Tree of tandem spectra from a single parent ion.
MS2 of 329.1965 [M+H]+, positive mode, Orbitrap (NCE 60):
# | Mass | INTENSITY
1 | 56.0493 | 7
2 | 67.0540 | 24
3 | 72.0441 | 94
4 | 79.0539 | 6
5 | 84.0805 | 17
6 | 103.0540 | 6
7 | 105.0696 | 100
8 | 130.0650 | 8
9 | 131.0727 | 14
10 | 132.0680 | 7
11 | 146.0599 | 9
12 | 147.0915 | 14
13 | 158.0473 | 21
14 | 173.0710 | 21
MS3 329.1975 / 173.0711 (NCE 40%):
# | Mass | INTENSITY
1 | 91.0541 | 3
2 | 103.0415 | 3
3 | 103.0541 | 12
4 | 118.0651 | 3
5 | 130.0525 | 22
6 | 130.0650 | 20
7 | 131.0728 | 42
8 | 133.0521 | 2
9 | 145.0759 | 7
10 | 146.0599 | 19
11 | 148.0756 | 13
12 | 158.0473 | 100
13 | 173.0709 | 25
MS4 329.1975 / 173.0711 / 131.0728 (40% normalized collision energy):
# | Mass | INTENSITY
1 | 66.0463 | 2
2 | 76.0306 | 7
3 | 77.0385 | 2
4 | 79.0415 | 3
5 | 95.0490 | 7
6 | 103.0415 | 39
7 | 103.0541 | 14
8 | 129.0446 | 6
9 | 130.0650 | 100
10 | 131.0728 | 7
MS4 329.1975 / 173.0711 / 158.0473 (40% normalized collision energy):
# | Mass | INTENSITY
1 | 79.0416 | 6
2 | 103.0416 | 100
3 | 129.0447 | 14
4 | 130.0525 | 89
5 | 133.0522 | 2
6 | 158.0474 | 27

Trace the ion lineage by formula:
C18H25N4O2+, minus C8H16N2O gives C10H9N2O+, minus CNO gives C9H9N+
C18H25N4O2+, minus C8H16N2O gives C10H9N2O+, minus CH3 gives C9H6N2O+
FORMULA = C18H24N4O2
SMILES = Cc1ccccc1Cc1noc(C2CCN(C(=O)N(C)C)CC2)n1
NAME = N,N-dimethyl-4-{3-[(2-methylphenyl)methyl]-1,2,4-oxadiazol-5-yl}piperidine-1-carboxamide
